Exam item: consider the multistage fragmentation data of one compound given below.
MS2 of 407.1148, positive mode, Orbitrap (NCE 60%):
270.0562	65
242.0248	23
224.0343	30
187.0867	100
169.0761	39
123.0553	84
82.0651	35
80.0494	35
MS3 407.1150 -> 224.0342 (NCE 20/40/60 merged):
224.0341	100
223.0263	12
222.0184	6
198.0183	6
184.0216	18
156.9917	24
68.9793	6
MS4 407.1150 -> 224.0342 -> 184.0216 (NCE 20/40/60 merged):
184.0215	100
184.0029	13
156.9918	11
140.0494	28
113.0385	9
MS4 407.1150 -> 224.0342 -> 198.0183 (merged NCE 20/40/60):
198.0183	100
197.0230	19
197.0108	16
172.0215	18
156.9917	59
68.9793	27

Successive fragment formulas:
C19H18F3N4OS+ -(C8H10FN3O)-> C11H8F2NS+ -(F2H2)-> C11H6NS+
C19H18F3N4OS+ -(C8H10FN3O)-> C11H8F2NS+ -(C2H2)-> C9H6F2NS+
Question: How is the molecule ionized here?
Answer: [M+H]+
Question: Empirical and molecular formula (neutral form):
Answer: C19H17F3N4OS
Question: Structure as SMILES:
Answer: NC(=O)c1cnccc1N1CCC(c2nc3cc(C(F)(F)F)ccc3s2)CC1
